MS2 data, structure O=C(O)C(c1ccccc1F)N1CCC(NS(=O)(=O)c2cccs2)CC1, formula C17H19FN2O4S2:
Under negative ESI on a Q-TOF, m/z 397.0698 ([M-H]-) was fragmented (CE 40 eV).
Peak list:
353.079 100 C16H18FN2O2S2-
146.959 58
187.985 51 C6H6NO2S2-
243.024 40
161.970 35
82.995 31 C4H3S-
161.966 23
98.992 20
96.996 14
357.069 6
149.081 5
63.961 4 O2S-
97.000 3
Collision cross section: 196.4
